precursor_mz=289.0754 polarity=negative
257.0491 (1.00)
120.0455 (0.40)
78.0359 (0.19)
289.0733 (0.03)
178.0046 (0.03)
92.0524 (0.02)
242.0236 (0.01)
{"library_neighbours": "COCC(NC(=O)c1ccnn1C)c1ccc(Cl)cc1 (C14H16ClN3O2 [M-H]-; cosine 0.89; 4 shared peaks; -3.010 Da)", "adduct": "[M-H]-", "candidate_formulas": "C15H15ClN2O2 (+1.6 ppm), C11H8F2N8 (-4.6 ppm), C11H21Cl2FO3 (-8.6 ppm); 52 CHNOPSFCl formulas within 10 ppm", "formula": "C15H15ClN2O2", "precursor_ion": "C15H14ClN2O2-", "rdbe": "9", "smiles": "COCC(NC(=O)c1cccnc1)c1ccc(Cl)cc1", "instrument": "Bruker timsTOF Pro 2", "collision_energy": "20/40/60 eV combined", "ccs": "169.6"}
